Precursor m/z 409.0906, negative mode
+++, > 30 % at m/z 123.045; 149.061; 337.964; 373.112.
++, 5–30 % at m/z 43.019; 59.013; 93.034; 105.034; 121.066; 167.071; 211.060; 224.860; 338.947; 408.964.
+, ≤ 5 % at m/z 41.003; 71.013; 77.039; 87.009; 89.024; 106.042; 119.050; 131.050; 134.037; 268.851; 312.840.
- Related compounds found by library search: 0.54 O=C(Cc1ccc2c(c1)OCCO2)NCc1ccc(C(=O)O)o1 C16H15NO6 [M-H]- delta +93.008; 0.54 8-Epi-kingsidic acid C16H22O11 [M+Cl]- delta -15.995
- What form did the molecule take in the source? [M+Cl]-
- Which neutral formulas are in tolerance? C11H27N4O4PS2 (+0.2 ppm), C16H22O10 (-0.3 ppm), C12H27ClN4O3S2 (-0.3 ppm), C9H21F2N8O2PS (-0.5 ppm); 58 CHNOPSFCl formulas within 5 ppm
- Give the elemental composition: C16H22O10
- Neutral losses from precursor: ClH (hydrogen chloride) to 373.112
- How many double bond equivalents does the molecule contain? 6
- Compound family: Terpene glycosides
- Structure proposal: O=C(O)C1=COC(OC2OC(CO)C(O)C(O)C2O)C2C(CO)=CCC12
- Name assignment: Geniposidic acid
- Which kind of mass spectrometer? Orbitrap ID-X, MSn scans merged into one pseudo-MS2
- Which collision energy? stepped or merged NCE 20/30/40/60
